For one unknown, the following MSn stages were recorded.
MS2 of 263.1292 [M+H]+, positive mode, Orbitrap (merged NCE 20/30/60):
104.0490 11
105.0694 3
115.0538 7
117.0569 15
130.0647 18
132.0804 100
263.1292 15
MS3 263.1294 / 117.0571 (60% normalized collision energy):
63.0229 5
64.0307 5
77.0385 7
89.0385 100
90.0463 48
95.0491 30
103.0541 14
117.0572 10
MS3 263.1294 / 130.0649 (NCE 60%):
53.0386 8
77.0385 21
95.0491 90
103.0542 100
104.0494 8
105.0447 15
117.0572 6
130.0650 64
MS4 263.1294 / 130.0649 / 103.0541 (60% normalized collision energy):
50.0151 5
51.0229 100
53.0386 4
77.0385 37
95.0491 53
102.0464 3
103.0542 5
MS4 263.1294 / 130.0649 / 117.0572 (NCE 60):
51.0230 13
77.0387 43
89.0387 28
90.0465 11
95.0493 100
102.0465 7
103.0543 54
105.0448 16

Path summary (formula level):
C16H15N4+, minus C8H8N3 gives C8H7N+
C16H15N4+, minus C7H7N3 gives C9H8N+, minus CHN gives C8H7+
C16H15N4+, minus C7H7N3 gives C9H8N+, minus CH gives C8H7N+
Best-fit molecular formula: C16H14N4
SMILES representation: C(#N)c1cccc(N2CCC=C(c3ccncc3)C2)n1
